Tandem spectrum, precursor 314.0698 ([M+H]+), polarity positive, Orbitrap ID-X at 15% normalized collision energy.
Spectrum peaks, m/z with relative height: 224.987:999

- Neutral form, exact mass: 313.0636
- Which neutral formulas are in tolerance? C10H17Cl2F4NO (+0.6 ppm), C7H14ClFN7O2P (+1.9 ppm), C16H12ClN3O2 (+2.3 ppm), C15H17Cl2NO2 (-3.5 ppm), C13H16Cl2F3N (+4.3 ppm); 30 CHNOPSFCl formulas within 5 ppm
- Top-ranked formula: C15H17Cl2NO2
- What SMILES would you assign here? CC(C)(CO)NCc1ccc(-c2ccc(Cl)cc2Cl)o1
